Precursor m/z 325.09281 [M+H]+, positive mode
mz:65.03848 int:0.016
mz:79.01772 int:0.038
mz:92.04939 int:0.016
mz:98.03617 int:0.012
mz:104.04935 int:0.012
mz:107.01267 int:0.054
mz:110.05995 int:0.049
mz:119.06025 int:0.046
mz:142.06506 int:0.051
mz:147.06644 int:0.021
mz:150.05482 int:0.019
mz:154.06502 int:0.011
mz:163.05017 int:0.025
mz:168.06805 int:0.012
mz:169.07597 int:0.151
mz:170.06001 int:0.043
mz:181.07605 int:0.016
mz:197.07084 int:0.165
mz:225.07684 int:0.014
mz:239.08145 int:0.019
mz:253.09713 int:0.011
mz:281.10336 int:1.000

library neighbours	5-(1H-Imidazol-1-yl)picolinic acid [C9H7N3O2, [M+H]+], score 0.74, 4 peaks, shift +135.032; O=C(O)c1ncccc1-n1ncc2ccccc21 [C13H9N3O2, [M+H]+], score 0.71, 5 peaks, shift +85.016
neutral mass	324.0859
formula	C16H12N4O4
fragments	281.10336 C15H13N4O2+; 107.01267 C6H3O2+; 79.01772 C5H3O+
neutral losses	CO2 (carbon dioxide) to 281.10336
smiles	O=C(O)c1nnn(-c2ccc3c(c2)OCCO3)c1-c1ccccn1
name	1-(2,3-DIHYDRO-1,4-BENZODIOXIN-6-YL)-5-(PYRIDIN-2-YL)-1H-1,2,3-TRIAZOLE-4-CARBOXYLIC ACID
instrument	Orbitrap ID-X
collision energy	stepped or merged NCE 15/20/60
